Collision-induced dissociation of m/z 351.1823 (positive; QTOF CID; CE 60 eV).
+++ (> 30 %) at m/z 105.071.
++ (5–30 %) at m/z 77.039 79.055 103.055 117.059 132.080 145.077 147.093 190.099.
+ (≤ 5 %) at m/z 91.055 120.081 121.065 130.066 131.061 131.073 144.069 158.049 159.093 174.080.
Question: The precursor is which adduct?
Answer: [M+H]+
Question: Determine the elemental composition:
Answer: C20H22N4O2
Question: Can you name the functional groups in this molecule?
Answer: amide; benzene ring
Question: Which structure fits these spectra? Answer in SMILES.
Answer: Cc1ccc(C)c(-n2cnc(=O)n2CC(=O)NC(C)c2ccccc2)c1
Question: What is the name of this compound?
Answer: 2-[2-(2,5-dimethylphenyl)-5-oxo-2,5-dihydro-1H-1,2,4-triazol-1-yl]-N-(1-phenylethyl)acetamide
